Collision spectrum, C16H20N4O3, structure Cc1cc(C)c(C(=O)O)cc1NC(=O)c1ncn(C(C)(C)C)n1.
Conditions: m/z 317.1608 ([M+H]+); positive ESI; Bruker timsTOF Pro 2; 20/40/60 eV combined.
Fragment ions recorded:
77.039 24
91.055 62
96.020 182
103.055 32
118.065 57
120.081 35
128.050 31
146.060 167
174.056 588
215.093 29
243.089 999
261.099 256
Collision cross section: 184.9
